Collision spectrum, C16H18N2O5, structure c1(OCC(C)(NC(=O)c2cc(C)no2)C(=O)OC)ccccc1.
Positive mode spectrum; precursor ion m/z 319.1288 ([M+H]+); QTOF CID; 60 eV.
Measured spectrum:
     Mass abundance
   77.039        23
   79.055        21
   82.029        44
   82.065         3
   84.044         6
  103.054        18
  105.070       100
  109.040        14
  110.024        12
  133.065         6
  137.072         5
